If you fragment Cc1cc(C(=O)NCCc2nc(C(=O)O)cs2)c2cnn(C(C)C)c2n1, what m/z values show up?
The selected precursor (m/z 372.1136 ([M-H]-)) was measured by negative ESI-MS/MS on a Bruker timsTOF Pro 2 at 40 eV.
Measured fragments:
intense, 30-100%: 213.115,241.111,217.110
moderate, 5-30%: 300.130,171.068,174.104
faint, 0-5%: 243.125,287.097,170.060
CCS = 195.1
